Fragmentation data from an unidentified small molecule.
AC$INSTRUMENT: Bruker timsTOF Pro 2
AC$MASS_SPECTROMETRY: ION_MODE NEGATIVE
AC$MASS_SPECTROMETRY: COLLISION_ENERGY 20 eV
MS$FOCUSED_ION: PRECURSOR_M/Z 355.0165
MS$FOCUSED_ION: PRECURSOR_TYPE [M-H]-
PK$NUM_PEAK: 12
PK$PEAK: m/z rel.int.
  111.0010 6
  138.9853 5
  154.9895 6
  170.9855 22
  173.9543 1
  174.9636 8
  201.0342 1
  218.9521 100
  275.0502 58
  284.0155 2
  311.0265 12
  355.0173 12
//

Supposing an [M-H]- ion, M works out to 355.0165 + 1.0073 = 356.0238 Da.
Accurate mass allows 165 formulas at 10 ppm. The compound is C14H13ClN2O5S (+1.1 ppm, 9 rings plus double bonds).
Fragment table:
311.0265 C13H12ClN2O3S-, loss of carbon dioxide (CO2)
275.0502 C13H11N2O3S-, loss of CHClO2
218.9521 C7H4ClO4S-, loss of C7H8N2O
174.9636 C6H4ClO2S-, loss of C8H8N2O3
154.9895 C7H4ClO2-, loss of C7H8N2O3S
138.9853 C6H3O2S-, loss of C8H9ClN2O3
111.0010 C6H4Cl-, loss of C8H8N2O5S
Cleaved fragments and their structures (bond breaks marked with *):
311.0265 *c1ccc(S(=O)(=O)Nc2c(C)noc2C2CC2)cc1Cl
275.0502 *c1ccc(S(=O)(=O)Nc2c(C)noc2C2CC2)cc1*
218.9521 *S(=O)(=O)c1ccc(C(=O)O)c(Cl)c1
174.9636 *c1ccc(S(*)(=O)=O)cc1Cl
Compound: Cc1noc(C2CC2)c1NS(=O)(=O)c1ccc(C(=O)O)c(Cl)c1; Formula: C14H13ClN2O5S
